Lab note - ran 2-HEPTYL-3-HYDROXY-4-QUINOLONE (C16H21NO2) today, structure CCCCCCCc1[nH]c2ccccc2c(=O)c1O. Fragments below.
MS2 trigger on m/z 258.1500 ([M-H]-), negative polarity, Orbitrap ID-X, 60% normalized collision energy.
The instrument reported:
173.0483 100 = C10H7NO2-; 258.1504 28 = C16H20NO2-; 159.0327 13 = C9H5NO2-; 186.0563 11 = C11H8NO2-; 174.0562 3 = C10H8NO2-; 187.0641 2 = C11H9NO2-; 131.0378 2 = C8H5NO-
